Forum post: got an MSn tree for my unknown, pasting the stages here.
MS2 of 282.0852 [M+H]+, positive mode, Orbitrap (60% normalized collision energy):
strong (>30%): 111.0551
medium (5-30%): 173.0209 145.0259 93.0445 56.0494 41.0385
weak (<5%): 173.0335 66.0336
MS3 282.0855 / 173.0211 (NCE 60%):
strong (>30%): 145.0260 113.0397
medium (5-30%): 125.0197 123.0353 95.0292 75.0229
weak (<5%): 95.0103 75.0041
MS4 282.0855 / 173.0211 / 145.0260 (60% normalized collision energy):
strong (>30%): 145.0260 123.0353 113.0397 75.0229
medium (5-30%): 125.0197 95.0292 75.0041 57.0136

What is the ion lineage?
C13H11F3N3O+, minus C5H7N3 gives C8H4F3O+, minus CO gives C7H4F3+
1. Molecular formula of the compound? C13H10F3N3O
2. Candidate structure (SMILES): c1(NC(=O)c2ccc(C(F)(F)F)cc2)ccc(N)cn1
3. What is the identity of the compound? TFAP
